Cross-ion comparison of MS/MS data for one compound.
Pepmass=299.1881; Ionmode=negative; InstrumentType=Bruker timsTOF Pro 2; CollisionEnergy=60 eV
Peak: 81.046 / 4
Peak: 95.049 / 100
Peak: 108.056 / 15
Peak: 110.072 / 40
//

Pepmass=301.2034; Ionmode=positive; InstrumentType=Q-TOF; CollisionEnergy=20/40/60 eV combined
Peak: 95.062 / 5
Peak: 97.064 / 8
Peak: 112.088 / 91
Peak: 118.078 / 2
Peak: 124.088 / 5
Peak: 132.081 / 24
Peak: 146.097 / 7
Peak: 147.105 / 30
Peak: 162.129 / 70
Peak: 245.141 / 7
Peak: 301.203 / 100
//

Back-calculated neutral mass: 300.1954 from 299.1881 as [M-H]-, 300.1961 from 301.2034 as [M+H]+.
FORMULA: C17H24N4O
FRAGMENTS: from the [M+H]+ precursor, 245.141 C13H17N4O+; 162.129 C11H16N+; 147.105 C10H13N+; 132.081 C9H10N+; 112.088 C5H10N3+
SMILES: Cc1cc(NC(=O)CNc2ccc(C(C)(C)C)cc2)n(C)n1
NAME: 2-[(4-tert-butylphenyl)amino]-N-(1,3-dimethyl-1H-pyrazol-5-yl)acetamide
